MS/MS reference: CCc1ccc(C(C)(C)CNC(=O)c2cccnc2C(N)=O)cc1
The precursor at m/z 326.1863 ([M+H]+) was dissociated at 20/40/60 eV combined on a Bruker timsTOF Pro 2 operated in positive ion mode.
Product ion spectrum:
mz 91.055 abund 20 [C7H7+], mz 93.045 abund 20 [C5H5N2+], mz 119.086 abund 100 [C9H11+], mz 149.035 abund 60 [C7H5N2O2+], mz 161.133 abund 63 [C12H17+], mz 178.160 abund 12 [C12H20N+], mz 203.082 abund 34 [C11H11N2O2+], mz 309.160 abund 28 [C19H21N2O2+]
